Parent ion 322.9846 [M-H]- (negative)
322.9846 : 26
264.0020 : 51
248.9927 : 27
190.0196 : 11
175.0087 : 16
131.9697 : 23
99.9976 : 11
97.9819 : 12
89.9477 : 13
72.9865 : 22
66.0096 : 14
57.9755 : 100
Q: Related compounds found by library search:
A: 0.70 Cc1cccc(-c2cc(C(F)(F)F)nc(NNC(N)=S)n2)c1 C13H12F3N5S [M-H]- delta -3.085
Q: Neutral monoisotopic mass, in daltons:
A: 323.9922
Q: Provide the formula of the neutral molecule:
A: C10H8N6OS3
Q: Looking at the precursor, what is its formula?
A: C10H7N6OS3-
Q: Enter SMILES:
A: Nc1nnc(SCC(=O)Nc2cccc3nsnc23)s1
Q: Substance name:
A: 2-[(5-amino-1,3,4-thiadiazol-2-yl)sulfanyl]-N-(2,1,3-benzothiadiazol-4-yl)acetamide
Q: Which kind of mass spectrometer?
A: Orbitrap ID-X
Q: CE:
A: stepped or merged NCE 20/30/60
